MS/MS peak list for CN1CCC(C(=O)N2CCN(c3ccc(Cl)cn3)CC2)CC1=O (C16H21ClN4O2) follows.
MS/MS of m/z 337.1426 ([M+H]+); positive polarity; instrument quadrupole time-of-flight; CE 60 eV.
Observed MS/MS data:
- STRONG, above 30% of base peak: 155.0377 [C7H8ClN2+]
- MEDIUM, 5-30%: 84.0812 [C5H10N+], 94.0655 [C6H8N+], 96.0448 [C5H6NO+], 111.9953 [C5H3ClN+], 112.0760 [C6H10NO+], 119.0605 [C7H7N2+], 122.0603 [C7H8NO+], 128.0271, 140.0707 [C7H10NO2+], 153.0215 [C7H6ClN2+], 181.0534 [C9H10ClN2+]
Collision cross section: 170.9
